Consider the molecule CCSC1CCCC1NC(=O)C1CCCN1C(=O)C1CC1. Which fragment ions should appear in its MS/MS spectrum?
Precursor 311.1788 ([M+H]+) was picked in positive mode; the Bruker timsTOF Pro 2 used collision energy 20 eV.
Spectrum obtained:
mz,intensity,formula
70.0652,10,C4H8N+
138.0919,100,C8H12NO+
166.0868,66,C9H12NO2+
243.1528,2,C12H23N2OS+
311.1791,7,C16H27N2O2S+
